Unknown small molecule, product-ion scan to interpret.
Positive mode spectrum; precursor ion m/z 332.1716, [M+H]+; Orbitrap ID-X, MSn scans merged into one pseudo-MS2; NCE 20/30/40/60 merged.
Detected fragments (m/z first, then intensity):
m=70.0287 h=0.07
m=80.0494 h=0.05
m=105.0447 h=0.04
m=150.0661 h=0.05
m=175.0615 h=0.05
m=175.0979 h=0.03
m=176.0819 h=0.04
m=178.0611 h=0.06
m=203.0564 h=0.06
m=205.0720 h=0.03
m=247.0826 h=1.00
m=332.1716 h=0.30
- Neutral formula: C16H21N5O3
- Identify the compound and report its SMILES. Cc1cn2c(nc3c2c(=O)n(CCN2CCCCC2)c(=O)n3C)o1
